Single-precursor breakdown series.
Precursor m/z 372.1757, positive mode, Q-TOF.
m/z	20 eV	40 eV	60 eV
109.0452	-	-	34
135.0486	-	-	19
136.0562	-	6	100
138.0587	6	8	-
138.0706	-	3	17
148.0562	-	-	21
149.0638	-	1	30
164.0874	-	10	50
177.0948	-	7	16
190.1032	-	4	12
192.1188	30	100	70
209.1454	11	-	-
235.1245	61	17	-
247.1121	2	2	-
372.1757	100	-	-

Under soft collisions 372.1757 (C17H27FN3O3S+) leads; under hard collisions 136.0562 (C8H7FN+) leads.
ADDUCT	[M+H]+
FORMULA	C17H26FN3O3S
SMILES	CCS(=O)(=O)CCNC(=O)NC1CCCN(c2ccc(F)cc2C)C1
